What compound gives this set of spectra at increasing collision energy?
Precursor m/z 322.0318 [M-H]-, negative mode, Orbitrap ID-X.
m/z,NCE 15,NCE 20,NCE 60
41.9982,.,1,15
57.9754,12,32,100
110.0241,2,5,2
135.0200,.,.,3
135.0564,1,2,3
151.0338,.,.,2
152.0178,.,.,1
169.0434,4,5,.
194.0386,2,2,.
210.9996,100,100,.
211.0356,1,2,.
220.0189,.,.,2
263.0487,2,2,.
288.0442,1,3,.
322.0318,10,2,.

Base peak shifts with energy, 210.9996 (C8H7N2OS2-) first, then 57.9754 (CNS-) at the top of the ramp.
Fragments	210.9996 C8H7N2OS2-; 57.9754 CNS-; 41.9982 CNO-
Formula	C13H13N3O3S2
Name	N-[(3-carbamoyl-4,5-dimethylthiophen-2-yl)carbamothioyl]furan-2-carboxamide
Smiles	o1cccc1C(=O)NC(=S)Nc1sc(C)c(C)c1C(N)=O
